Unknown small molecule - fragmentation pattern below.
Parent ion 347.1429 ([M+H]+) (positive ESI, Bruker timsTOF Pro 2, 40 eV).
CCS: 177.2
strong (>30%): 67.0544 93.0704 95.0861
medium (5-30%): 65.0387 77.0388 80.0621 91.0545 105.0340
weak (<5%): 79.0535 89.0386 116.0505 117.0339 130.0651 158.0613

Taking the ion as [M+H]+, the neutral mass is 347.1429 - 1.0073 = 346.1356 Da.
formula_candidates=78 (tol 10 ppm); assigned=C18H22N2O3S; error=+1.5 ppm; rdbe=9
Candidate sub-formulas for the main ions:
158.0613 C10H8NO+, loss of C8H15NO2S
95.0861 C7H11+, loss of C11H12N2O3S
93.0704 C7H9+, loss of C11H14N2O3S
91.0545 C7H7+, loss of C11H16N2O3S
89.0386 C7H5+, loss of C11H18N2O3S
80.0621 C6H8+, loss of C12H15N2O3S
77.0388 C6H5+, loss of C12H18N2O3S; phenyl
67.0544 C5H7+, loss of C13H16N2O3S
65.0387 C5H5+, loss of C13H18N2O3S
Each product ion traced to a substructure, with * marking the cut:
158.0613 *c1nc(C)oc1-c1ccccc1
95.0861 *C(C1CC1)C1CC1
93.0704 *C(C1CC1)C1CC1
77.0388 *c1ccccc1
Compound: Cc1nc(S(=O)(=O)N(C)C(C2CC2)C2CC2)c(-c2ccccc2)o1; Formula: C18H22N2O3S
